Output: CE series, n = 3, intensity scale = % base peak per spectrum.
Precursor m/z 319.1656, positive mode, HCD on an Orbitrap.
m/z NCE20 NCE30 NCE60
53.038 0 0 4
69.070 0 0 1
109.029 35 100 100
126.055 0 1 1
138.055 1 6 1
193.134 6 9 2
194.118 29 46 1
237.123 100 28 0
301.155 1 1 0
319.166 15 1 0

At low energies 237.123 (C12H17N2O3+) dominates the spectrum; 109.029 (C6H5O2+) does so at high energies.
adduct: [M+H]+
fragments: 237.123 C12H17N2O3+, 194.118 C11H16NO2+, 109.029 C6H5O2+
formula: C17H22N2O4
smiles: Cc1ccc(C(=O)NCC(C)(C)CNC(=O)c2ccc(C)o2)o1
